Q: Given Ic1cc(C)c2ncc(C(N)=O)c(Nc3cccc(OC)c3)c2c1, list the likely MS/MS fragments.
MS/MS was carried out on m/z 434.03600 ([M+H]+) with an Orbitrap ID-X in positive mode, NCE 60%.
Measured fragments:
373.99142 ; intensité 181,
290.10532 ; intensité 999,
289.09748 ; intensité 109,
275.08177 ; intensité 418,
261.10228 ; intensité 139,
247.08664 ; intensité 745,
219.09181 ; intensité 80
